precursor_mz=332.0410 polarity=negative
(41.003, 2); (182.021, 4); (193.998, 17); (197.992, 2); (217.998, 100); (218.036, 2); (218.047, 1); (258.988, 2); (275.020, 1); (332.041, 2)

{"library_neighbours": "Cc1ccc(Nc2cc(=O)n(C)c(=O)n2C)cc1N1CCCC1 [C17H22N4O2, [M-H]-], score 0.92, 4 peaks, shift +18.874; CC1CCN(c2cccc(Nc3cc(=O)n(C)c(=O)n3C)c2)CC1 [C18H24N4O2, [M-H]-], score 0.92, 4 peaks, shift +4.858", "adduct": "[M-H]-", "candidate_formulas": "C13H11ClF3N3O2 (-2.7 ppm), C14H14F3NOS2 (+4.2 ppm), C12H11N7OS2 (+4.9 ppm); 45 CHNOPSFCl formulas within 5 ppm", "formula": "C13H11ClF3N3O2", "precursor_ion": "C13H10ClF3N3O2-", "fragments": "193.998 C7H4ClF3N-", "rdbe": "8", "smiles": "FC(F)(F)c1cc(Nc2cc(=O)n(C)c(=O)n2C)ccc1Cl", "instrument": "Orbitrap ID-X", "collision_energy": "NCE 60%"}
